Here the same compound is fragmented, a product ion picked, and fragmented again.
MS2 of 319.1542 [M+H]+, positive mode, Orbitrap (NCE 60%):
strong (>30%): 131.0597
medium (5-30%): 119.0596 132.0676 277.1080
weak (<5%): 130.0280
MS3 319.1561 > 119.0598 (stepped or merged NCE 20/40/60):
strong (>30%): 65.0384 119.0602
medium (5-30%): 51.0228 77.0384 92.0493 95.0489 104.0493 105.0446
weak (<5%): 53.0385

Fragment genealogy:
C19H19N4O+ -(C12H12N2O)-> C7H7N2+
Based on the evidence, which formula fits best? C19H18N4O. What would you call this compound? 4-CYANO-N-{[1-(PROPAN-2-YL)-1H-1,3-BENZODIAZOL-5-YL]METHYL}BENZAMIDE. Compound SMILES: CC(C)n1cnc2cc(CNC(=O)c3ccc(C#N)cc3)ccc21.
